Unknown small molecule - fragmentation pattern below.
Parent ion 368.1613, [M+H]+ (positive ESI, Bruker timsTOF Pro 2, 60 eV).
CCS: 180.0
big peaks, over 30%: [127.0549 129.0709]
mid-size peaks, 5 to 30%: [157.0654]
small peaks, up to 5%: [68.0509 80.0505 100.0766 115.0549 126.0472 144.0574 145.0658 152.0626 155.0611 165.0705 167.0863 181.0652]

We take [M+H]+, so the intact neutral weighs 368.1613 - 1.0073 = 367.1540 Da.
Formula: C20H21N3O4, +2.2 ppm, RDBE 12 (one of 71 candidates at 10 ppm).
Formulas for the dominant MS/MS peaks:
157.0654 C11H9O+, loss of C9H13N3O3
129.0709 C10H9+, loss of C10H13N3O4
127.0549 C10H7+, loss of C10H15N3O4
For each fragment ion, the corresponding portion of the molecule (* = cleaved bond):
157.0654 *COc1ccc2ccccc2c1
129.0709 *c1ccc2ccccc2c1
127.0549 *c1ccc2ccccc2c1
Confirmed: COC1CC(c2nnc(C)o2)N(C(=O)COc2ccc3ccccc3c2)C1 (C20H21N3O4).
